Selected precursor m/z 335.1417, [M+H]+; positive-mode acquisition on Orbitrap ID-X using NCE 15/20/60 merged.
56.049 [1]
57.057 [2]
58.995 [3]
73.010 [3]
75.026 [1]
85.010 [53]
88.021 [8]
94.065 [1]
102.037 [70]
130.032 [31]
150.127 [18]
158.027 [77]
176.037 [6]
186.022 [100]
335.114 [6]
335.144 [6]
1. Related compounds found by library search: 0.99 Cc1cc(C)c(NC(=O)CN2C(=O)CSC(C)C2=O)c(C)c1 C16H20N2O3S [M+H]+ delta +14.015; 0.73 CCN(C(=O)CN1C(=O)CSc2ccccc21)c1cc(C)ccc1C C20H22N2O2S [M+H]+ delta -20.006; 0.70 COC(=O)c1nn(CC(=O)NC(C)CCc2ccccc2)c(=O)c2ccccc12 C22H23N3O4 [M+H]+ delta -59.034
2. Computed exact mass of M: 334.1351
3. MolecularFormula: C17H22N2O3S
4. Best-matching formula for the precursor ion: C17H23N2O3S+
5. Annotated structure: CCCCc1ccc(NC(=O)CN2C(=O)CSC(C)C2=O)cc1
6. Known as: N-(4-butylphenyl)-2-(2-methyl-3,5-dioxothiomorpholin-4-yl)acetamide
